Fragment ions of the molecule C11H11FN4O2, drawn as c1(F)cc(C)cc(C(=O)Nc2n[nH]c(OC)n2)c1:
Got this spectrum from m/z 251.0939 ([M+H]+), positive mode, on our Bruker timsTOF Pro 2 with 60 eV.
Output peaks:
mass      Abund
-------------------
83.029    0.90
89.039    0.09
109.045   1.00
CCS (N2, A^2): 154.0
